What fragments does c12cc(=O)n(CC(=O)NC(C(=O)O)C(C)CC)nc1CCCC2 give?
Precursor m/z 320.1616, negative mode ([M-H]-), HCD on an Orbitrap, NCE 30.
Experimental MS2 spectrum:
msms = [(41.9979, 8, "CNO-"), (120.0806, 3, "C8H10N-"), (130.0861, 100, "C6H12NO2-"), (134.0598, 5, "C8H8NO-"), (136.0754, 4, "C8H10NO-"), (139.0866, 12), (141.1021, 28), (149.0706, 24, "C8H9N2O-"), (156.0652, 16, "C7H10NO3-"), (163.0863, 9, "C9H11N2O-"), (191.0811, 10, "C10H11N2O2-"), (320.1592, 31, "C16H22N3O4-")]
